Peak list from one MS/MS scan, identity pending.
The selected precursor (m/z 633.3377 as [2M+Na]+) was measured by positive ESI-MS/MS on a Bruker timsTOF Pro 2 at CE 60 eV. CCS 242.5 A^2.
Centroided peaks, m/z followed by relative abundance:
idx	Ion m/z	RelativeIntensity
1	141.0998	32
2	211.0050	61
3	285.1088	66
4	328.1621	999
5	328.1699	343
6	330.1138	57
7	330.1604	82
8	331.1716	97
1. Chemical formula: C16H23N3O3
2. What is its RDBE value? 7
3. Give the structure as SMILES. C(C1CCCO1)N(CC1CCCO1)C(=O)Nc1cccnc1
